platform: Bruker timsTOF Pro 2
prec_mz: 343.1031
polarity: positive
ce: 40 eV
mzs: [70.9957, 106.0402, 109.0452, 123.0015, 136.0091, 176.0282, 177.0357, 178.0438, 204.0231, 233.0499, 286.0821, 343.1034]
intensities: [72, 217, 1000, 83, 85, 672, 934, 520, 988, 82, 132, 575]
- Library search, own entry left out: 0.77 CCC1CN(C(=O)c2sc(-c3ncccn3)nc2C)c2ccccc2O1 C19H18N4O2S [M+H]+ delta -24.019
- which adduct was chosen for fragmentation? [M+H]+
- Calc. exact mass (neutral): 342.0951
- Which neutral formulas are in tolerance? C9H17ClF2N8S (+1.4 ppm), C17H21ClFO2P (+1.9 ppm), C17H15FN4OS (+2.2 ppm), C18H16FN2O2P (+7.3 ppm); 88 CHNOPSFCl formulas within 10 ppm
- Formula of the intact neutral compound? C17H15FN4OS
- What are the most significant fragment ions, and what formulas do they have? 233.0499 C10H9N4OS+, 204.0231 C9H6N3OS+, 178.0438 C8H8N3S+, 176.0282 C8H6N3S+, 136.0091 C6H4N2S+, 123.0015 C5H3N2S+, 109.0452 C7H6F+
- SMILES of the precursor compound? Cc1nc(-c2ncccn2)sc1C(=O)N(C)Cc1ccccc1F
